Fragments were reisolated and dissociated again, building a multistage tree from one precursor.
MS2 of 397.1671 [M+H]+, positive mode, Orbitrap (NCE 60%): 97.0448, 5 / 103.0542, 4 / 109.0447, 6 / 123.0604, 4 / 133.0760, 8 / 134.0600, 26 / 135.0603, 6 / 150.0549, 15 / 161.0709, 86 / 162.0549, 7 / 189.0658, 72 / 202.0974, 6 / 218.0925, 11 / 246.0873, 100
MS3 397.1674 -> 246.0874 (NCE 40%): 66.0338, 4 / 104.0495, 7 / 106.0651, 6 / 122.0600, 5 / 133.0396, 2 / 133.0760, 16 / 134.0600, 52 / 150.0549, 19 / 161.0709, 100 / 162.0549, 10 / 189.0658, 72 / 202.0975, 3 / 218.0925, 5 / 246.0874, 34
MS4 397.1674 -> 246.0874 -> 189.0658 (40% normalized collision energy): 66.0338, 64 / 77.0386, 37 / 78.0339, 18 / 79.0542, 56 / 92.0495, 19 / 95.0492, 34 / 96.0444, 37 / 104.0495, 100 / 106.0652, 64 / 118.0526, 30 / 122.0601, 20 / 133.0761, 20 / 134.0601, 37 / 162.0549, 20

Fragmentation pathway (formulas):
C21H22FN4O3+ -(C9H10FN)-> C12H12N3O3+ -(C2H3NO)-> C10H9N2O2+
What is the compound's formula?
C21H21FN4O3
Compound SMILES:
CCc1c(C(=O)N2CCC2c2cccc(F)c2)cnc2c1c(=O)n(C)c(=O)n2C
